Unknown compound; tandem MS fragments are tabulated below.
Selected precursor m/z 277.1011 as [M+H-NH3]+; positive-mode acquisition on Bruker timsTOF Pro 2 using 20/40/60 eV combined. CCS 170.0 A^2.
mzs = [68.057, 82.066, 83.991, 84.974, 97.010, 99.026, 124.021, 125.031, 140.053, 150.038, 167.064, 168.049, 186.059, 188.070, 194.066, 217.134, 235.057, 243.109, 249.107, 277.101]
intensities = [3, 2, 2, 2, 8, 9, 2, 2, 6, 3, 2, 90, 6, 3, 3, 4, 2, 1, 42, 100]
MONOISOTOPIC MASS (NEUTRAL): 293.1198
Formula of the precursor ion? C14H17N2O2S+
Which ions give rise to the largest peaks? 249.107 C13H17N2OS+, 168.049 C8H10NOS+, 150.038 C8H8NS+, 140.053 C7H10NS+
Predicted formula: C14H19N3O2S
Does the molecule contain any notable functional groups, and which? amide, pyrrolidine, thiazole
Connectivity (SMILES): CC(C)Cc1nc(C(=O)N2CC3CC2(C(N)=O)C3)cs1
